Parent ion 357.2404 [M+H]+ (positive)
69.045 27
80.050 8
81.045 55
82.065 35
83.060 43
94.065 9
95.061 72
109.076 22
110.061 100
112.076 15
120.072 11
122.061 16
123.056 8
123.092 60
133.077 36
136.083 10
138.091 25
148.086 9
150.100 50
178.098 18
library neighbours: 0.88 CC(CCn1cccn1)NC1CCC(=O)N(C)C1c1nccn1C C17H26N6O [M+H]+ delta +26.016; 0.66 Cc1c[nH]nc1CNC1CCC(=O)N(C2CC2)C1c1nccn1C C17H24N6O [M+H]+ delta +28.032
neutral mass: 356.2325
candidate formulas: C21H31F3O (+1.2 ppm), C16H29FN6O2 (-1.3 ppm), C19H28N6O (+1.9 ppm); 27 CHNOPSFCl formulas within 10 ppm
formula: C19H28N6O
fragments: 123.092 C7H11N2+, 110.061 C6H8NO+, 95.061 C5H7N2+, 83.060 C4H7N2+, 81.045 C4H5N2+
smiles: CC(CCn1cccn1)NC1CCC(=O)N(C2CC2)C1c1nccn1C
instrument: Bruker timsTOF Pro 2
collision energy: 60 eV
ccs: 180.3
